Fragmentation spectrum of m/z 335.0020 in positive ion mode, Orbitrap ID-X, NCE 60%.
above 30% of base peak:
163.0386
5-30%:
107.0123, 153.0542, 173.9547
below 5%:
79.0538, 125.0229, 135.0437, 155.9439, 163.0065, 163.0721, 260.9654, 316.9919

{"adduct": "[M+H]+", "formula": "C14H11BrN2O3", "smiles": "O=C(Nc1ccc(Br)cn1)c1ccc2c(c1)OCCO2"}
